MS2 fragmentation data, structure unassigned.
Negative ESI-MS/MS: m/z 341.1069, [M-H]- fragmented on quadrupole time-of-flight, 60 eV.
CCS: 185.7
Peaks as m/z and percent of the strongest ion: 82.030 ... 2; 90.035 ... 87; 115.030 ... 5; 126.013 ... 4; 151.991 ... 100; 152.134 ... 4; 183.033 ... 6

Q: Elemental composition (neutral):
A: C19H19ClN2O2
Q: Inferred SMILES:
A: c1cccc2c1CCCC2C(=O)Nc1cc(C(=O)NC)ccc1Cl
